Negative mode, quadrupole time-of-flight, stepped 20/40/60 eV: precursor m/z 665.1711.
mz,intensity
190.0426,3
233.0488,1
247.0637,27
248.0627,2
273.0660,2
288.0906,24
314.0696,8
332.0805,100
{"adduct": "[2M-H]-", "formula": "C16H16ClN3O3", "precursor_ion": "C32H31Cl2N6O6-", "groups": "carboxylic acid, amide, benzene ring, pyrazole, aryl chloride", "smiles": "Cc1nn(-c2ccc(Cl)cc2)cc1C(=O)N(CC(=O)O)C1CC1"}
